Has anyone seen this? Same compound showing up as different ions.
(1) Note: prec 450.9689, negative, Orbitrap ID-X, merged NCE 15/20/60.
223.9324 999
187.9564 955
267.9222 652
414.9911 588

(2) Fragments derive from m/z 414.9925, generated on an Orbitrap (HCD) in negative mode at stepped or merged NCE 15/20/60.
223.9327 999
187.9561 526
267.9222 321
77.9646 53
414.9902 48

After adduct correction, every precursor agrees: 415.9995 from 450.9689 as [M+Cl]-, 415.9998 from 414.9925 as [M-H]-.
1. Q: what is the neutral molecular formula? C16H14Cl2N2O5S
2. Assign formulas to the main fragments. from the [M+Cl]- precursor, 414.9911 C16H13Cl2N2O5S-
3. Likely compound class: Benzoic acids and derivatives
4. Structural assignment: NS(=O)(=O)c1cc(C(=O)OCCNC(=O)c2ccccc2)c(Cl)cc1Cl
